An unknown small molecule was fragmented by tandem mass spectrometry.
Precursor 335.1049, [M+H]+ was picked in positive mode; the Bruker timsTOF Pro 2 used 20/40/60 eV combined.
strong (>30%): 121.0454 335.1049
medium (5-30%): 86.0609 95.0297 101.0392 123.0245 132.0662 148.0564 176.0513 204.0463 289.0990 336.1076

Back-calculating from [M+H]+, 335.1049 - 1.0073 yields a neutral mass of 334.0976 Da.
formula_candidates=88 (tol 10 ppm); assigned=C16H15FN2O5; error=+3.4 ppm; rdbe=10
Explaining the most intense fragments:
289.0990 C15H14FN2O3+, loss of formic acid (or H2O + CO) (CH2O2)
204.0463 C11H7FNO2+, loss of C5H9NO3
176.0513 C10H7FNO+, loss of C6H9NO4
148.0564 C9H7FN+, loss of C7H9NO5
132.0662 C5H10NO3+, loss of C11H6FNO2
95.0297 C6H4F+, loss of C10H12N2O5
86.0609 C4H8NO+, loss of C12H8FNO4
This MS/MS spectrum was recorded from c1(-c2ccc(F)cc2)nc(CC(=O)N2CCOC(C(=O)O)C2)co1, which has the formula C16H15FN2O5.
Stereochemistry: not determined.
